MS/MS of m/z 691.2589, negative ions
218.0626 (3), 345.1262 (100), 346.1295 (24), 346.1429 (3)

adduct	[2M-H]-
formula	C18H19FN2O4
smiles	Cn1c(C(=O)N2CCOC(C)(C(=O)O)C2)ccc1-c1ccc(F)cc1
name	4-[5-(4-fluorophenyl)-1-methyl-1H-pyrrole-2-carbonyl]-2-methylmorpholine-2-carboxylic acid
instrument	Bruker timsTOF Pro 2
collision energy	40 eV
ccs	251.1
